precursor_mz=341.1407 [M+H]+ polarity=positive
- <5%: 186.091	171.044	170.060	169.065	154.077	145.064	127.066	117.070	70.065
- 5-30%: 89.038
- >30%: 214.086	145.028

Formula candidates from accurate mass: C18H17FN4O2 (-0.4 ppm), C12H25ClN4O3S (-0.5 ppm), C11H14F2N10O (+4.2 ppm), C13H20N6O3S (+4.9 ppm); 31 CHNOPSFCl formulas within 5 ppm. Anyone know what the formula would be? C18H17FN4O2. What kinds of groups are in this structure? amide, benzene ring, piperazine, furan, pyrimidine, aryl fluoride. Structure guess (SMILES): Cc1ncnc(N2CCN(C(=O)c3cc4ccccc4o3)CC2)c1F. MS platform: Orbitrap ID-X. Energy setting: 60% (normalized).
